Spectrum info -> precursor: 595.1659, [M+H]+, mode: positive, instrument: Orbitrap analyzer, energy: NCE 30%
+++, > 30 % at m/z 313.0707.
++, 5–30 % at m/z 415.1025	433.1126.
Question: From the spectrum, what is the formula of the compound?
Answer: C27H30O15
Question: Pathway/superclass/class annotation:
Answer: Shikimates and Phenylpropanoids / Flavonoids / Flavones
Question: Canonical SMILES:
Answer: c1(O)cc(O)c(C2OC(CO)C(O)C(O)C2OC2OC(CO)C(O)C(O)C2O)c2oc(-c3ccc(O)cc3)cc(=O)c12
